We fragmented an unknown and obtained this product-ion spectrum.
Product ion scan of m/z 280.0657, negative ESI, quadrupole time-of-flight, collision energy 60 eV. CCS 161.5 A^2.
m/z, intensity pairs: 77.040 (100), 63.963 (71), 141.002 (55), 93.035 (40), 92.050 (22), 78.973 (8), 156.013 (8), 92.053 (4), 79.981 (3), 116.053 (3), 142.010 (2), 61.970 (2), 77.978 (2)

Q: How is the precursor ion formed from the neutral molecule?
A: [M-H]-
Q: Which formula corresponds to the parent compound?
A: C13H15NO4S
Q: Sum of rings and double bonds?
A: 7
Q: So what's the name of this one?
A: 2-(benzenesulfonyl)-2-azabicyclo[2.2.1]heptane-3-carboxylic acid
Q: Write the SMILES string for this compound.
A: C12CCC(C1)N(S(=O)(=O)c1ccccc1)C2C(=O)O
